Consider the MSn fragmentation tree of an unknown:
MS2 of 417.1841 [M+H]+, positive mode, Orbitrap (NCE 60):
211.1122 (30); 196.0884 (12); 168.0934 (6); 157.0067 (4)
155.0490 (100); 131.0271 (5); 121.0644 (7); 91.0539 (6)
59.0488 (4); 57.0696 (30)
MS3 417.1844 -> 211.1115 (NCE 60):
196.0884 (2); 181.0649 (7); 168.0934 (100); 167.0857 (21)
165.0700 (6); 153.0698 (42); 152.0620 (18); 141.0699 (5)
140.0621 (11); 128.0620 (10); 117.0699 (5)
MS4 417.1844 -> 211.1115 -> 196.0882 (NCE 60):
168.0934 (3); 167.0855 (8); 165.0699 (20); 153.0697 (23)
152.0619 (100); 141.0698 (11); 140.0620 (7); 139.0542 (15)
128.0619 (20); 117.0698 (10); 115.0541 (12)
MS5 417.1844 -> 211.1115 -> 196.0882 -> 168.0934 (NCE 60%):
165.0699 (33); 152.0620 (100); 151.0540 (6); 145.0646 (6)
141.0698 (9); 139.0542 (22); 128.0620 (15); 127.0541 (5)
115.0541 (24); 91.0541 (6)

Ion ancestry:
C22H29N2O4S+ -(C7H14N2O3S)-> C15H15O+ -(CH3)-> C14H12O+ -(CO)-> C13H12+
- What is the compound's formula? C22H28N2O4S
- Suggested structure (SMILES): N12C(=O)C(C)SC1=NC(C)=C(C(=O)OCCOC)C2c1ccc(C(C)(C)C)cc1
